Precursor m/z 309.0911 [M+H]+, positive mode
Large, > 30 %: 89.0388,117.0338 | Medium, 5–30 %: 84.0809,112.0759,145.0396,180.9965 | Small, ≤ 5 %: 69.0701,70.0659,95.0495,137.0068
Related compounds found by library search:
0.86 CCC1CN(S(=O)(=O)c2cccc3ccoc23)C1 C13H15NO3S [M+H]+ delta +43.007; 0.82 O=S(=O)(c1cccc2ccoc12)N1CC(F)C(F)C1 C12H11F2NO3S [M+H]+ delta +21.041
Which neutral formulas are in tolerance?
C9H19F2O7P (+0.6 ppm), C14H16N2O4S (+2.4 ppm), C14H16F4OS (-6.4 ppm), C10H9F5N6 (+9.5 ppm); 62 CHNOPSFCl formulas within 10 ppm
Elemental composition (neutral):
C14H16N2O4S
Ion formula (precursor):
C14H17N2O4S+
Substructure-indicative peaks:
84.0809 = tetrahydropyridinium (piperidine type)
Structure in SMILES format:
CC1NC(=O)CCC1NS(=O)(=O)c1cccc2ccoc12
MS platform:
Bruker timsTOF Pro 2
Collision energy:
40 eV
CCS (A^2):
170.0
